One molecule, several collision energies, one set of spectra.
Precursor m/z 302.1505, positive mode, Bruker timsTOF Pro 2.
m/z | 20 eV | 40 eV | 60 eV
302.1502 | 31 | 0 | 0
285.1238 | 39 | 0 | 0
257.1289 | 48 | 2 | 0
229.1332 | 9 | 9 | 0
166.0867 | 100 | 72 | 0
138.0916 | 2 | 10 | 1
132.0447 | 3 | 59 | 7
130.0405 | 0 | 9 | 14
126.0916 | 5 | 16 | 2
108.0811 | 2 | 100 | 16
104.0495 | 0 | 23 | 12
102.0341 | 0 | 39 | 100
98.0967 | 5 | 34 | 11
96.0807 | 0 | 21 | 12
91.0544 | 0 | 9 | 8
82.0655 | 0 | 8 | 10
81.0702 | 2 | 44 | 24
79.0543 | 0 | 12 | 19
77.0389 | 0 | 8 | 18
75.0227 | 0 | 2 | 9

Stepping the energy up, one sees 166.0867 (C9H12NO2+) lose its lead to 102.0341 (C7H4N+).
Precursor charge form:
[M+H]+
Assign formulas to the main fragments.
285.1238 C16H17N2O3+, 257.1289 C15H17N2O2+, 166.0867 C9H12NO2+, 138.0916 C8H12NO+, 132.0447 C8H6NO+, 126.0916 C7H12NO+, 108.0811 C7H10N+, 104.0495 C7H6N+
Molecular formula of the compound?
C16H19N3O3
Structure, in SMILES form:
c1(OCC(=O)N2CC(C(N)=O)CCC2C)ccc(C#N)cc1
